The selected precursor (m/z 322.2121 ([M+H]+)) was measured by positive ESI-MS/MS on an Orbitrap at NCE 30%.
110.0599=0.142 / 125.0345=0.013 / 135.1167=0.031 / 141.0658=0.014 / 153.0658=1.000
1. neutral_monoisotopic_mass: 321.2052
2. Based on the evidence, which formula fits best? C17H27N3O3
3. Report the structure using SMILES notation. CCn1cc(CNC(=O)CCCC2CCCCC2)c(=O)[nH]c1=O
